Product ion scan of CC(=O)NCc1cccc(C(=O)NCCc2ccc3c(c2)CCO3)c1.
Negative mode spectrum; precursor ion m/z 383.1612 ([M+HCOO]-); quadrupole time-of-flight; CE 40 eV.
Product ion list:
m/z 132.0569 : 5, 133.0679 : 13, 148.0757 : 17, 191.0822 : 51, 203.0832 : 10, 295.1465 : 68, 337.1561 : 100
